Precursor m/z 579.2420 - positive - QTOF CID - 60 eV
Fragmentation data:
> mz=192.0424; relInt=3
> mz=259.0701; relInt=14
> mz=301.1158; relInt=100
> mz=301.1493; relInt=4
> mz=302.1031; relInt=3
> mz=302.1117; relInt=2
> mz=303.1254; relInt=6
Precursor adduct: [2M+Na]+
Composition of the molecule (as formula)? C14H18N2O4
Connectivity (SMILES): CC(C)Oc1cccnc1C(=O)NC1CC(C(=O)O)C1
